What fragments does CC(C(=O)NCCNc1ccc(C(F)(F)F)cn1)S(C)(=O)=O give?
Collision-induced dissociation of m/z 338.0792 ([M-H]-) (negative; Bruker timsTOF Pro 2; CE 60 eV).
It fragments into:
63.963 (245), 78.987 (999), 91.994 (503), 107.018 (358), 114.016 (52)
CCS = 172.9
